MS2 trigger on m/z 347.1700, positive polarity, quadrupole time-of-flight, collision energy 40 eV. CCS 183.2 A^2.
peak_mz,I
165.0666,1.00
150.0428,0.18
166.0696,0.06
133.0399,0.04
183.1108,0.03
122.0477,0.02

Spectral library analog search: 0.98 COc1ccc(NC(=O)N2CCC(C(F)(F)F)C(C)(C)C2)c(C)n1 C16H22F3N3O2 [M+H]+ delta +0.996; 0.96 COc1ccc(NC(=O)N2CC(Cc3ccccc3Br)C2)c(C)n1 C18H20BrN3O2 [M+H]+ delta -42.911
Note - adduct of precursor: [M+H]+
Neutral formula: C15H21F3N4O2
The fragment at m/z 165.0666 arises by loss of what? C7H13F3N2
Give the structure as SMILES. COc1ccc(NC(=O)N2CCN(C(C)C(F)(F)F)CC2)c(C)n1
